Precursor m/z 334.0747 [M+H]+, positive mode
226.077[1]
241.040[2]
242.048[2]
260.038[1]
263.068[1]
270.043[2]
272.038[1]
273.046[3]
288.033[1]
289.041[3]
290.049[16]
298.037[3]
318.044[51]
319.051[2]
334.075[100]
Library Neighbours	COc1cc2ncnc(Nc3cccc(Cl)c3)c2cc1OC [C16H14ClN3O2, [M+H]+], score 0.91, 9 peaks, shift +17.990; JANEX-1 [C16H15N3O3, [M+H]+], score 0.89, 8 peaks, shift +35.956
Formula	C16H13ClFN3O2
Fragments	318.044 C15H10ClFN3O2+; 290.049 C14H10ClFN3O+
Groups	methoxy; aniline nitrogen; benzene ring; pyrimidine; aryl fluoride; aryl chloride
Smiles	COc1cc2ncnc(Nc3ccc(Cl)cc3F)c2cc1OC
Instrument	Orbitrap ID-X
Collision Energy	stepped or merged NCE 20/60
